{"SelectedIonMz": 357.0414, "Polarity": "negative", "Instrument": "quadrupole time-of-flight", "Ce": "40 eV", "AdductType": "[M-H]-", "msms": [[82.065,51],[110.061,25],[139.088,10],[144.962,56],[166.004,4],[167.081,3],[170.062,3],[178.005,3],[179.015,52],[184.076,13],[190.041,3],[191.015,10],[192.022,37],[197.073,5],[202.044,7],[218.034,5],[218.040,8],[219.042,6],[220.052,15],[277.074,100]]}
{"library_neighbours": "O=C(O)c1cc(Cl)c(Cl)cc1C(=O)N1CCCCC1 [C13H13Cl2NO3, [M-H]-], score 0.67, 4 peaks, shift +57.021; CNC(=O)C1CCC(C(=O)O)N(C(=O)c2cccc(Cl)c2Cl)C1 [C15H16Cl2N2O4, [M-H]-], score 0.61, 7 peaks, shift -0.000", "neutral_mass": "358.0487", "formula": "C15H16Cl2N2O4", "fragments": "277.074 C14H14ClN2O2-, 192.022 C10H7ClNO-, 144.962 C6H3Cl2-, 110.061 C6H8NO-, 82.065 C5H8N-", "groups": "carboxylic acid; amide; benzene ring; piperidine; aryl chloride", "smiles": "CNC(=O)C1CCC(C(=O)O)N(C(=O)c2cc(Cl)ccc2Cl)C1"}
